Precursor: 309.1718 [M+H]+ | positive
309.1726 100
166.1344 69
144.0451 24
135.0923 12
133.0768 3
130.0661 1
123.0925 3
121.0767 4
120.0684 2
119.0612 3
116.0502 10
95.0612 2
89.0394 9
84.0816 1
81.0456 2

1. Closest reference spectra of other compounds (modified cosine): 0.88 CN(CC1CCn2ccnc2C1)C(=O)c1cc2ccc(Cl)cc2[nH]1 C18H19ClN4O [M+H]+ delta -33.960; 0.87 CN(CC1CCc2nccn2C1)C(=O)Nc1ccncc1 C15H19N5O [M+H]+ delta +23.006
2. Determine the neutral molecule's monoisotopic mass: 308.1637
3. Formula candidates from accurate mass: C18H20N4O (+2.6 ppm), C14H25FO6 (+3.3 ppm), C17H25ClN2O (-3.3 ppm), C13H26FN2O3P (-6.4 ppm), C15H30ClO2P (-8.7 ppm); 24 CHNOPSFCl formulas within 10 ppm
4. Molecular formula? C18H20N4O
5. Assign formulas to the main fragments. 166.1344 C9H16N3+; 144.0451 C9H6NO+; 135.0923 C8H11N2+; 121.0767 C7H9N2+; 116.0502 C8H6N+
6. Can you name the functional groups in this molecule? amide; benzene ring; indole; imidazole
7. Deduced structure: CN(CC1CCc2nccn2C1)C(=O)c1cc2ccccc2[nH]1
8. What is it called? N-({5H,6H,7H,8H-imidazo[1,2-a]pyridin-6-yl}methyl)-N-methyl-1H-indole-2-carboxamide
9. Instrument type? Bruker timsTOF Pro 2
10. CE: 20/40/60 eV combined
11. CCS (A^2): 178.1
